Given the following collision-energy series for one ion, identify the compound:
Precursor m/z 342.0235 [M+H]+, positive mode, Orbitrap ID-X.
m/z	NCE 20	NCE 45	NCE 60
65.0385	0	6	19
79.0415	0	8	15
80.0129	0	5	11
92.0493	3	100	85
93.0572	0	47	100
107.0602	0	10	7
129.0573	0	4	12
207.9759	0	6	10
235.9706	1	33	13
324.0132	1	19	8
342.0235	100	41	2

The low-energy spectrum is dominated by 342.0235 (C16H13BrN3O+), the high-energy spectrum by 93.0572 (C6H7N+).
Question: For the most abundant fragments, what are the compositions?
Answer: 324.0132 C16H11BrN3+, 93.0572 C6H7N+, 92.0493 C6H6N+, 80.0129 C4H2NO+, 79.0415 C5H5N+
Question: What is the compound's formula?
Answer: C16H12BrN3O
Question: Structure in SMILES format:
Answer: O=c1ccc(-c2cccc(Br)c2)nn1Cc1cccnc1
